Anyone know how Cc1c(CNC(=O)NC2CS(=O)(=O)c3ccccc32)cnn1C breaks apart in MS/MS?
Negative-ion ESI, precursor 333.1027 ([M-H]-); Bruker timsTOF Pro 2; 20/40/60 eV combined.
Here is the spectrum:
Abundant (over 30%):
118.0657, 182.0279, 333.1039
Less abundant (5 to 30%):
93.0345, 144.0450, 165.0009, 167.0940, 269.1415
Collision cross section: 180.1
